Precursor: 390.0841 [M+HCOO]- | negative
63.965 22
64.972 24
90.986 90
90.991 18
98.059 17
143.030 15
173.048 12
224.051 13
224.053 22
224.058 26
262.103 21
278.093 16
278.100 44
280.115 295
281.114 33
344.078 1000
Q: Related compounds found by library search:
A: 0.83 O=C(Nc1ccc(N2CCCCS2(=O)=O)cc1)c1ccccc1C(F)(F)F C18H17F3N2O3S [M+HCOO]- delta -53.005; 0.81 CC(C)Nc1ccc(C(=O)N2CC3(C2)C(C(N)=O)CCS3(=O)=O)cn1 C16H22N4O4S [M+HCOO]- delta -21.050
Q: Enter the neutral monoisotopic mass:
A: 345.0846
Q: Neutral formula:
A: C15H17F2NO4S
Q: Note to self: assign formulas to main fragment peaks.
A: 344.078 C15H16F2NO4S-; 280.115 C15H16F2NO2-; 278.100 C15H14F2NO2-; 90.986 C2H3O2S-
Q: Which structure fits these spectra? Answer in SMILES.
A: O=C(NC1CC1c1ccc(OC(F)F)cc1)C1CCS(=O)(=O)C1
Q: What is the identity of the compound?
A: N-[(1R,2S)-2-[4-(difluoromethoxy)phenyl]cyclopropyl]-1,1-dioxo-1lambda6-thiolane-3-carboxamide
Q: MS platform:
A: Bruker timsTOF Pro 2
Q: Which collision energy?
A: stepped 20/40/60 eV
Q: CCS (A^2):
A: 192.8
